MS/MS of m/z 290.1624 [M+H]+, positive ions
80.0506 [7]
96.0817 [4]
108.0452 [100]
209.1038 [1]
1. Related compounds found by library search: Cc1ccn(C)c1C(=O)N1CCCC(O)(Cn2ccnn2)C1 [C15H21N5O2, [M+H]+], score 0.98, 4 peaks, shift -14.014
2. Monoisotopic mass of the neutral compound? 289.1539
3. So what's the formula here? C14H19N5O2
4. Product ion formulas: 108.0452 C6H6NO+, 96.0817 C6H10N+, 80.0506 C5H6N+
5. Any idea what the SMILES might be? Cn1cccc1C(=O)N1CCCC(O)(Cn2ccnn2)C1
6. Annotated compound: 1-(1-methyl-1H-pyrrole-2-carbonyl)-3-[(1H-1,2,3-triazol-1-yl)methyl]piperidin-3-ol
7. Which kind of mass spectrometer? Bruker timsTOF Pro 2
8. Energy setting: 40 eV
